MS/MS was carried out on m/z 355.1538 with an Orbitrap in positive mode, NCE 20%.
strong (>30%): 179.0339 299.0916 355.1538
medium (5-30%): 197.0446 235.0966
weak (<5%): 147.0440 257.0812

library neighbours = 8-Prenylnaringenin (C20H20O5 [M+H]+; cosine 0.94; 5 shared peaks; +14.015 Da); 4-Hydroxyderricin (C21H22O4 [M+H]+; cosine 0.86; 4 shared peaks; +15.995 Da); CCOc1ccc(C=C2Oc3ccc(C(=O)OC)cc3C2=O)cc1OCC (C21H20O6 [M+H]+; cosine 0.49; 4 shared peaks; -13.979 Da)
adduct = [M+H]+
candidate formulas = C13H23F5O5 (-0.1 ppm), C21H22O5 (-0.6 ppm), C16H31ClO2S2 (+3.2 ppm), C14H19F5N4O (-3.9 ppm); 33 CHNOPSFCl formulas within 5 ppm
formula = C21H22O5
rdbe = 11
class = Phenylpropanoids and polyketides > Flavonoids > Flavans
np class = Shikimates and Phenylpropanoids; Flavonoids
smiles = COc1cc(O)c(CC=C(C)C)c2c1C(=O)CC(c1ccc(O)cc1)O2
name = Isoxanthohumol(Sophora)
